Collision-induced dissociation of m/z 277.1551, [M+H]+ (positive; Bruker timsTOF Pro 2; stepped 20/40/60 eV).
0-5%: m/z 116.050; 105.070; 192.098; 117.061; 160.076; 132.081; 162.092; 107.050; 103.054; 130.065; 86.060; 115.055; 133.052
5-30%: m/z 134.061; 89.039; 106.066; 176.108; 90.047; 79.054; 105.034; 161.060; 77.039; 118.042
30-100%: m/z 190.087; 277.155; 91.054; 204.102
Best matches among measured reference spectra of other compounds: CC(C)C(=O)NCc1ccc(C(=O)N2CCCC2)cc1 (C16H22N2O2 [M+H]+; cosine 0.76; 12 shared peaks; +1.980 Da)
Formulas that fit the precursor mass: C15H20N2O3 (+1.6 ppm), C10H21ClN6O (+4.7 ppm), C14H25ClO3 (-5.1 ppm); 13 CHNOPSFCl formulas within 10 ppm
Best-fit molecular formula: C15H20N2O3
Formula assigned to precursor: C15H21N2O3+
Substructure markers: 105.034 = benzoyl; 91.054 = benzyl/tropylium; 77.039 = phenyl
Proposed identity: N-{[4-(morpholine-4-carbonyl)phenyl]methyl}propanamide
SMILES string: CCC(=O)NCc1ccc(C(=O)N2CCOCC2)cc1
